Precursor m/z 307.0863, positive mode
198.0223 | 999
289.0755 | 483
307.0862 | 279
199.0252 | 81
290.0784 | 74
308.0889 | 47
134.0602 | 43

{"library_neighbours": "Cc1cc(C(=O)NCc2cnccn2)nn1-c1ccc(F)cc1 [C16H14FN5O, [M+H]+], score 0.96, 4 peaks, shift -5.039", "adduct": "[M+H]+", "neutral_mass": "306.0787", "candidate_formulas": "C12H22Cl2F2S (+0.9 ppm), C13H14N4O3S (+1.2 ppm), C14H15N2O4P (+6.8 ppm); 67 CHNOPSFCl formulas within 10 ppm", "formula": "C13H14N4O3S", "smiles": "O=C(NCc1ncccn1)c1ccc(S(=O)(=O)NC)cc1", "instrument": "Bruker timsTOF Pro 2", "collision_energy": "20 eV", "ccs": "175.9"}
